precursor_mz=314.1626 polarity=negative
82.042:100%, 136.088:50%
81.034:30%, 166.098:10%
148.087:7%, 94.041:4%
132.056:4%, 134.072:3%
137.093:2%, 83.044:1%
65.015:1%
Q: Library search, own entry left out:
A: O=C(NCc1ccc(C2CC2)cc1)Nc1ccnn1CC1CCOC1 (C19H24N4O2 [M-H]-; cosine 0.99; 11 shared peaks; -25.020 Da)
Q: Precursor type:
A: [M-H]-
Q: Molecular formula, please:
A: C16H21N5O2
Q: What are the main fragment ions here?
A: 166.098 C8H12N3O-; 148.087 C8H10N3-; 136.088 C7H10N3-; 94.041 C4H4N3-; 82.042 C3H4N3-
Q: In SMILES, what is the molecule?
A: CC(NC(=O)Nc1ccnn1CC1CCOC1)c1cccnc1
Q: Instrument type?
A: Bruker timsTOF Pro 2
Q: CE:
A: 40 eV
Q: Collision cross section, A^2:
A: 179.0
